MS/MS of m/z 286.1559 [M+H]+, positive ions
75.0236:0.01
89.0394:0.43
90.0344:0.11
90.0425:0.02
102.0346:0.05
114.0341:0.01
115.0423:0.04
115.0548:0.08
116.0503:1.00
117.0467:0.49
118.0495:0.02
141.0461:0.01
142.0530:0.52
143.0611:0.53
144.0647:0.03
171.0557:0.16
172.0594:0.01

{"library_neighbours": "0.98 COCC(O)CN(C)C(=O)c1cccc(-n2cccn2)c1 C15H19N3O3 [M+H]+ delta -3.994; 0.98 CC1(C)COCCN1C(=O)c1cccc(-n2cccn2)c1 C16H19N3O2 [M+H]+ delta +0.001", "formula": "C16H19N3O2", "smiles": "CC1COCCN(C(=O)c2ccc(-n3cccn3)cc2)C1", "instrument": "Bruker timsTOF Pro 2", "collision_energy": "60 eV", "ccs": "168.3"}
